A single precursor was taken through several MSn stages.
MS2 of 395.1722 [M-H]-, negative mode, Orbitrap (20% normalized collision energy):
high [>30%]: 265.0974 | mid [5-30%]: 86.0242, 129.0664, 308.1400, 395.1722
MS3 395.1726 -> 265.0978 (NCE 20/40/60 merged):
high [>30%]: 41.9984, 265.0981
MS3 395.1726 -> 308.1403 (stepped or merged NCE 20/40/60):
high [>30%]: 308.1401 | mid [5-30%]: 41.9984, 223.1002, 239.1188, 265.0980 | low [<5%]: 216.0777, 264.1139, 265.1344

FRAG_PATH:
C21H23N4O4- -(C5H10N2O2)-> C16H13N2O2-
C21H23N4O4- -(C3H5NO2)-> C18H18N3O2-
- What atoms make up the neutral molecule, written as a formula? C21H24N4O4
- Structure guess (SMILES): Cc1ccc(C(=O)Nc2cccc(CNC(=O)N3CCOC(C(N)=O)C3)c2)cc1
